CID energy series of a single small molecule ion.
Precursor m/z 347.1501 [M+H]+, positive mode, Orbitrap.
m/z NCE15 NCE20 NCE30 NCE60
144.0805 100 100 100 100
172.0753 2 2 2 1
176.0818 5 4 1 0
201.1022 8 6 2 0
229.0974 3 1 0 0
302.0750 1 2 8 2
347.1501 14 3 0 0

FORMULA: C20H18N4O2
SMILES: Cn1cc(CC(=O)NCc2nc(-c3ccccc3)no2)c2ccccc21
